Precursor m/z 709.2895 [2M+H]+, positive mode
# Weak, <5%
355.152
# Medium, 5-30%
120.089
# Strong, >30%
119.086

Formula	C20H22N2O2S
Fragments	119.086 C9H11+
Smiles	C(c1nc(CS(=O)Cc2ccc(C)c(C)c2)no1)c1ccccc1C
Name	3-{[(3,4-dimethylphenyl)methanesulfinyl]methyl}-5-[(2-methylphenyl)methyl]-1,2,4-oxadiazole
Instrument	Bruker timsTOF Pro 2
Collision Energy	40 eV
Ccs	263.9
